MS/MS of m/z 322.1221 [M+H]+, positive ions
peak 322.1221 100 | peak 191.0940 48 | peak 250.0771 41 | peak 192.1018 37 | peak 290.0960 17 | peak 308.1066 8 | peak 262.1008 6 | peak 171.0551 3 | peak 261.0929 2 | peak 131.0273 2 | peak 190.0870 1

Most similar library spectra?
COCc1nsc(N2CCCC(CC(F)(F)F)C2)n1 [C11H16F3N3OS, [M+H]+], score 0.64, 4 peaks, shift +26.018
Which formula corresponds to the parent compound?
C15H19N3O3S
Which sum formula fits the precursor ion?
C15H20N3O3S+
In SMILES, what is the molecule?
COCc1nsc(N2CCc3cc(OC)c(OC)cc3C2)n1
Instrument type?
Orbitrap ID-X
CE:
NCE 20%
